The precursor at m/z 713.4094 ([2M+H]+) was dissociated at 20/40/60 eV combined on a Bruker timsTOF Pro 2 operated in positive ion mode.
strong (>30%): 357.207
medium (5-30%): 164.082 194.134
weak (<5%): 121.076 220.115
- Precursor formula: C40H51F2N8O2+
- Fragment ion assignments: 194.134 C12H17FN+; 164.082 C8H10N3O+; 121.076 C7H9N2+
- What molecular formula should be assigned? C20H25FN4O
- Proposed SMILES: Cc1cc(F)ccc1C1CCN(C(=O)NC2CCc3[nH]cnc3C2)CC1
